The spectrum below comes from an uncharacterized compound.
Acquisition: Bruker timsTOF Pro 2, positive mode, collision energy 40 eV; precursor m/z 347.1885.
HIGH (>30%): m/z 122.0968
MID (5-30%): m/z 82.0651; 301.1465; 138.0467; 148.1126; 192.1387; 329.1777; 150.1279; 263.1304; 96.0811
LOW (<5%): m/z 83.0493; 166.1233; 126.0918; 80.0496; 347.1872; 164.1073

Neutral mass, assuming [M+H]+: 347.1885 - 1.0073 = 346.1812 Da.
Of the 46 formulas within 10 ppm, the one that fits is C18H23FN4O2 (+2.1 ppm, RDBE 9).
Main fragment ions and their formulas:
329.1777 C18H22FN4O+, loss of water (H2O)
301.1465 C16H18FN4O+, loss of C2H6O
150.1279 C10H16N+, loss of C8H8FN3O2
148.1126 C10H14N+, loss of C8H10FN3O2
138.0467 C6H5FN3+, loss of C12H19NO2
122.0968 C8H12N+, loss of C10H12FN3O2
82.0651 C5H8N+, loss of C13H16FN3O2
Fragment-to-structure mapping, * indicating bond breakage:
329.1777 *C1(CN2CCC(Cc3nc(-c4ccc(F)cn4)no3)CC2)CCC1
150.1279 *C1CCN(CC2(*)CCC2)CC1
148.1126 *C1CCN(CC2(*)CCC2)CC1
82.0651 *C1CCN(*)CC1
Solution: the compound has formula C18H23FN4O2 and SMILES o1nc(-c2ccc(F)cn2)nc1CC1CCN(CC2(O)CCC2)CC1.
